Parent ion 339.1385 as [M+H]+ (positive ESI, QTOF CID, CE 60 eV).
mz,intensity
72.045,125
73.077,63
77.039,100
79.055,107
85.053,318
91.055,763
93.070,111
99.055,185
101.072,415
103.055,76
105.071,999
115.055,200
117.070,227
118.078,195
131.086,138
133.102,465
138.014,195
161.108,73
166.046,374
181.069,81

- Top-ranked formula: C16H22N2O4S
- What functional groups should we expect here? amide; lactam; sulfone; benzene ring; piperazine
- Structure, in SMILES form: C1CN(C(=O)CS(=O)(=O)c2ccc(C(C)(C)C)cc2)CC(=O)N1
- Library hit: 4-[2-(4-tert-butylbenzenesulfonyl)acetyl]piperazin-2-one
